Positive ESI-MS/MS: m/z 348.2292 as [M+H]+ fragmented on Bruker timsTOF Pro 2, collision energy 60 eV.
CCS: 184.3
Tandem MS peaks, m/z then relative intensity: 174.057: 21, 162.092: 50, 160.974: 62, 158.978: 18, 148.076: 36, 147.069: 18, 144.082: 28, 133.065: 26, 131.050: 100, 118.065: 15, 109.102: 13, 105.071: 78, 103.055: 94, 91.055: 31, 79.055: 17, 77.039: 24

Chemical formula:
C19H29N3O3
Annotation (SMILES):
CNC(=O)c1cccc(CCNC(=O)NCC2CC(C)OC(C)C2)c1
